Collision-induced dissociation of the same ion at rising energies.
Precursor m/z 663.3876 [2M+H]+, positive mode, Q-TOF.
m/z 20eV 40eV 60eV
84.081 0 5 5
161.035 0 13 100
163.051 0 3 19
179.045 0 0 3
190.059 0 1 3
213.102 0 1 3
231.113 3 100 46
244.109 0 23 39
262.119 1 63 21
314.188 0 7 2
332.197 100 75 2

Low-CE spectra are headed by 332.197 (C18H26N3O3+); high-CE spectra are headed by 161.035 (C8H5N2O2+).
Major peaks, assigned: 332.197 C18H26N3O3+, 262.119 C13H16N3O3+, 244.109 C13H14N3O2+, 231.113 C13H15N2O2+, 163.051 C8H7N2O2+, 161.035 C8H5N2O2+. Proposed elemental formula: C18H25N3O3. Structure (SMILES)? CC(C)(C)Cn1c(=O)[nH]c2cccc(C(=O)NCC3CC(O)C3)c21.
